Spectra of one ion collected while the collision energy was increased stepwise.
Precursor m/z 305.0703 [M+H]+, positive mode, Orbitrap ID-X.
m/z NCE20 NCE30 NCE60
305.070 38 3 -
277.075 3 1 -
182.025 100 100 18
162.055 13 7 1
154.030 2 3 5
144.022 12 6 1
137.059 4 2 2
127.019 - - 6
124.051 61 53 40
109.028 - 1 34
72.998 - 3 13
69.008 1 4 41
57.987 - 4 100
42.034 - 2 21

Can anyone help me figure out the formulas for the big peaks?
182.025 C6H6N4OS+; 109.028 C6H5O2+
Give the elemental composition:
C13H12N4O3S
Structure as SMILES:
C(Oc1ccc(OC)cc1)c1nn2c(=O)c(C)nnc2s1
